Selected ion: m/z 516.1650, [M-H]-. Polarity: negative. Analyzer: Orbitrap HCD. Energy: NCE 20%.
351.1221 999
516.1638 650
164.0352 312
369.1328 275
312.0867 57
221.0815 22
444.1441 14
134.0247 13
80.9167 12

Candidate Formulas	C29H27NO8 (-2.7 ppm), C16H33FN7O5PS2 (+3.2 ppm), C21H29ClFN5O7 (-3.2 ppm), C19H31Cl2F6N3O2 (+4.9 ppm); 196 CHNOPSFCl formulas within 5 ppm
Formula	C29H27NO8
Precursor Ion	C29H26NO8-
Fragments	369.1328 C21H21O6-; 351.1221 C21H19O5-; 312.0867 C17H14NO5-; 164.0352 C8H6NO3-
Rdbe	17
Groups	carboxylic acid; ketone; phenol; benzene ring
Smiles	c1(C(=O)c2ccc(OC3CCCC3)cc2O)ccc(OCc2ccc3c(=O)[nH]oc3c2)c(CCC(=O)O)c1
